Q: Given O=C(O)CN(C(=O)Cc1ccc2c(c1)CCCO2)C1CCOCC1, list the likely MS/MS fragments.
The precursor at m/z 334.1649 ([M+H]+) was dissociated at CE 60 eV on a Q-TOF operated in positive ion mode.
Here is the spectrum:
> 147.0815, 100 = C10H11O+
> 132.0572, 3 = C9H8O+
> 129.0703, 3 = C10H9+
> 119.0867, 5 = C9H11+
> 119.0500, 54 = C8H7O+
> 117.0711, 6 = C9H9+
> 107.0502, 3 = C7H7O+
> 104.0628, 3 = C8H8+
> 91.0550, 49 = C7H7+
> 77.0391, 2 = C6H5+
> 65.0398, 2 = C5H5+
CCS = 182.8
